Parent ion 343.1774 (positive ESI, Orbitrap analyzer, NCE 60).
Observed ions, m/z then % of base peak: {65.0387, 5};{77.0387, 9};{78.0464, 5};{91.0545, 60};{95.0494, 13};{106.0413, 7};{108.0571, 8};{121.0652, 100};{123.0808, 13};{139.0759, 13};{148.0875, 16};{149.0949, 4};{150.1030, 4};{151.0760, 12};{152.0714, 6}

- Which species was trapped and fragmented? [M+H]+
- Predicted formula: C18H22N4O3
- Which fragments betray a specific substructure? 91.0545 = benzyl/tropylium, 77.0387 = phenyl
- What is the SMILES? COc1ccc(OC)c(CNC(=O)c2ccnc(N3CCCC3)n2)c1
- Compound: N-[(2,5-dimethoxyphenyl)methyl]-2-(pyrrolidin-1-yl)pyrimidine-4-carboxamide
